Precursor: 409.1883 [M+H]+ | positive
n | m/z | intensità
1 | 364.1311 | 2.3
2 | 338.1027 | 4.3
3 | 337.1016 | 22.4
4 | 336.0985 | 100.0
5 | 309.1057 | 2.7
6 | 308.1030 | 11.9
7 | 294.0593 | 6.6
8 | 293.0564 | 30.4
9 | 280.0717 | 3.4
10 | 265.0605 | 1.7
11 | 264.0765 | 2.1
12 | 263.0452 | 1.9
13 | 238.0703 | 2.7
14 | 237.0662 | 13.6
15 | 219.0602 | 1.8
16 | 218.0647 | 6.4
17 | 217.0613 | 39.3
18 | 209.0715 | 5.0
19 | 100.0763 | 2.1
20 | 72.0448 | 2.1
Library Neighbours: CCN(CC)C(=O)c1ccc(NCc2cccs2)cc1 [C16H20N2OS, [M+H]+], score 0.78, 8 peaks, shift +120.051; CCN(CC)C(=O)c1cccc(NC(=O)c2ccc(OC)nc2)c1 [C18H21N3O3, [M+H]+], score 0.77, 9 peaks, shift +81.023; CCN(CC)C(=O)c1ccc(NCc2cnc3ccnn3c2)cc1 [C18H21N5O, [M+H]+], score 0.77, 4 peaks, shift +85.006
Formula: C22H24N4O4
Precursor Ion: C22H25N4O4+
Fragments: 336.0985 C18H14N3O4+, 308.1030 C17H14N3O3+, 293.0564 C16H9N2O4+, 280.0717 C15H10N3O3+, 217.0613 C11H9N2O3+
Smiles: CCN(CC)C(=O)c1cccc(NC(=O)c2ccc3c(=O)n(CC)c(=O)[nH]c3c2)c1
Instrument: Bruker timsTOF Pro 2
Collision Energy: 40 eV
Ccs: 212.5
